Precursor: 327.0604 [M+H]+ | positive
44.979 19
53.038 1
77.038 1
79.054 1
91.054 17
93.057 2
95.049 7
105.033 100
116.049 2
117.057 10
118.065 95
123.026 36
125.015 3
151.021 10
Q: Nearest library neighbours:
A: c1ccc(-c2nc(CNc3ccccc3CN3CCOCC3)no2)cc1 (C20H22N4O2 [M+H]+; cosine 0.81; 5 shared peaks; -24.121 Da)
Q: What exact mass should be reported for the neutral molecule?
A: 326.0548
Q: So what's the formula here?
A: C17H14N2OS2
Q: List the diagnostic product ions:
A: 105.033 = benzoyl
Q: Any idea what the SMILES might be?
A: Cc1ccccc1-c1nsc(SCC(=O)c2ccccc2)n1
Q: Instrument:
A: Orbitrap ID-X
Q: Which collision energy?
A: 60% (normalized)
